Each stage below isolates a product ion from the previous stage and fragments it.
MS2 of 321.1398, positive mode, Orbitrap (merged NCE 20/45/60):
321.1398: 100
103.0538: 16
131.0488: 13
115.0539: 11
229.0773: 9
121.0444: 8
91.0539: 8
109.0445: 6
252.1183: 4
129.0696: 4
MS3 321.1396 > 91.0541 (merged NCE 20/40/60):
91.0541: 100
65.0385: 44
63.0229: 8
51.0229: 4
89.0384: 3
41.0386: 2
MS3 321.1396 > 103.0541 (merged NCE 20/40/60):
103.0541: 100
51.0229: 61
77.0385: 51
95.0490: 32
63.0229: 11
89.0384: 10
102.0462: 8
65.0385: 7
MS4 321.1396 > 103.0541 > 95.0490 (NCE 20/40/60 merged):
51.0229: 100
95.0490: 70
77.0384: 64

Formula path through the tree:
C20H18FN2O+ -(C13H11FN2O)-> C7H7+
C20H18FN2O+ -(C12H11FN2O)-> C8H7+
Question: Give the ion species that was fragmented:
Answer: [M+H]+
Question: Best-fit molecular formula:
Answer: C20H17FN2O
Question: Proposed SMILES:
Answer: Cc1noc2c1N=C(c1ccc(F)cc1)CC(c1ccccc1)C2
Question: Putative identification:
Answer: 5-(4-fluorophenyl)-3-methyl-7-phenyl-7,8-dihydro-6H-isoxazolo[4,5-b]azepine
